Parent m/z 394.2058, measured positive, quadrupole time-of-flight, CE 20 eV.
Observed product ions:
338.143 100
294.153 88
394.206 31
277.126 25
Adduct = [M+H]+
Candidate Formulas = C19H25F2N5O2 (+2.3 ppm), C13H28ClN9O3 (-4.7 ppm), C22H32FNS2 (+6.4 ppm); 65 CHNOPSFCl formulas within 10 ppm
Formula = C19H25F2N5O2
Smiles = CN1CCN(c2ncnc3cc(F)c(F)cc23)C(CNC(=O)OC(C)(C)C)C1
Name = tert-butyl N-{[1-(6,7-difluoroquinazolin-4-yl)-4-methylpiperazin-2-yl]methyl}carbamate
